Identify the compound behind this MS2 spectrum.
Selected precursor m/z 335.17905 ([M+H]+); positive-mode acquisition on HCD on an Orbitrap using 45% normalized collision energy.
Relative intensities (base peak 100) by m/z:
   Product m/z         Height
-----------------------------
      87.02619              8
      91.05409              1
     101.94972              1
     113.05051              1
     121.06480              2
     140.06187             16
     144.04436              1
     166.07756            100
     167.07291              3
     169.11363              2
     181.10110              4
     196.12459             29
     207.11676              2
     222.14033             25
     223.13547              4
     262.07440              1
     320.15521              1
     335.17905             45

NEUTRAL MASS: 334.1718
PRECURSOR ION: C16H21F2N6+
FRAGMENTS: 223.13547 C11H16FN4+; 222.14033 C12H17FN3+; 196.12459 C10H15FN3+; 166.07756 C8H9FN3+; 140.06187 C6H7FN3+
FORMULA: C16H20F2N6
RDBE: 9
GROUPS: aniline nitrogen; piperazine; pyrimidine; aryl fluoride
SMILES: CC(C)(C)c1ncnc(N2CCN(c3ncncc3F)CC2)c1F
